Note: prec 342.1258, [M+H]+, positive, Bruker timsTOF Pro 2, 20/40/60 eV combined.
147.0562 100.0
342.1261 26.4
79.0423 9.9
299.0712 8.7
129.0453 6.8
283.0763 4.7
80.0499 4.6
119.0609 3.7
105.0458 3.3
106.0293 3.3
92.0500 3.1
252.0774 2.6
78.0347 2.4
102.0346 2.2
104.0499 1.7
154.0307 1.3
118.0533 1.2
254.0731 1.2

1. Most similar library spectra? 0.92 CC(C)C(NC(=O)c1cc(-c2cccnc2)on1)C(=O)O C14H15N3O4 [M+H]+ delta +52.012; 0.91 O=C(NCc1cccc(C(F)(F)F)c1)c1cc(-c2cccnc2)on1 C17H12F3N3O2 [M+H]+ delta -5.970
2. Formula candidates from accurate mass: C13H19F4N3OS (+0.1 ppm), C15H17F2N3O4 (-0.6 ppm), C18H16FN3O3 (+2.8 ppm), C14H25Cl2NO4 (+7.2 ppm); 65 CHNOPSFCl formulas within 10 ppm
3. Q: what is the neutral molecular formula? C18H16FN3O3
4. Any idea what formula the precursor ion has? C18H17FN3O3+
5. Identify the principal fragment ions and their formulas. 299.0712 C15H10FN3O3+; 119.0609 C7H7N2+; 92.0500 C6H6N+; 80.0499 C5H6N+
6. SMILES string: CC(C)Oc1ccc(F)cc1NC(=O)c1cc(-c2cccnc2)on1
